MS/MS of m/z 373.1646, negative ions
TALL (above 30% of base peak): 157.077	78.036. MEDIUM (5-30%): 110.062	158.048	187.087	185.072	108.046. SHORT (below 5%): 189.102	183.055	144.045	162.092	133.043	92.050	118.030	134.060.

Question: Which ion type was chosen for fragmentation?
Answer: [M-H]-
Question: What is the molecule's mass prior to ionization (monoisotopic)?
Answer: 374.1743
Question: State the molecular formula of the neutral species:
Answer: C22H22N4O2
Question: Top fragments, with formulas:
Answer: 187.087 C11H11N2O-; 158.048 C9H6N2O-; 157.077 C10H9N2-; 110.062 C6H8NO-; 78.036 C5H4N-
Question: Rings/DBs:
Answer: 14
Question: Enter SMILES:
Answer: C1CCC(C(=O)Nc2ccc(C)c3ncccc23)N(C(=O)c2cccnc2)C1
Question: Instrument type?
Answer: Bruker timsTOF Pro 2
Question: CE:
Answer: 60 eV
Question: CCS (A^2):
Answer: 194.4
